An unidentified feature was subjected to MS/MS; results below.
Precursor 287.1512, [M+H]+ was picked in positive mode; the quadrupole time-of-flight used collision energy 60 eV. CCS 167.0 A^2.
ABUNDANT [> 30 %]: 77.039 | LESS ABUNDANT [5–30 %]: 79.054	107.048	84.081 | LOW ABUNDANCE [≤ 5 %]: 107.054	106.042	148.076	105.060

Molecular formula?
C15H18N4O2
List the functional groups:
amide; pyrrolidine; furan
Can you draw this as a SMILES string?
O=C(c1ccoc1C1CC1)N1CCCC1Cn1ccnn1
Record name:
1-{[(2S)-1-(2-cyclopropylfuran-3-carbonyl)pyrrolidin-2-yl]methyl}-1H-1,2,3-triazole
